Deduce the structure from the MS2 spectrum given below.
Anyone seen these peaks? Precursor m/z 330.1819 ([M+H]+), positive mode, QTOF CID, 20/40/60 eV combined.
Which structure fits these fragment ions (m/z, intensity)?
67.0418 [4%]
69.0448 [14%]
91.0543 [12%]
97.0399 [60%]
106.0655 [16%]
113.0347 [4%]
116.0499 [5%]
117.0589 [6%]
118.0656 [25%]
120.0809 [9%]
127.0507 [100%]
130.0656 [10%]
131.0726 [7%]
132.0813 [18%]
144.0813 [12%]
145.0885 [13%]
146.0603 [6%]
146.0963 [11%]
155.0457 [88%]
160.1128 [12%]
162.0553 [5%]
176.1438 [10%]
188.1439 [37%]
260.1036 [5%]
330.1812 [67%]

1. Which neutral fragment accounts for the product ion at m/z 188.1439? C5H6N2O3
2. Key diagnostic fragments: 91.0543 = benzyl/tropylium
3. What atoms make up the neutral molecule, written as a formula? C18H23N3O3
4. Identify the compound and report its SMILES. CCCC1CCc2ccccc2N1C(=O)COCc1nc(C)no1
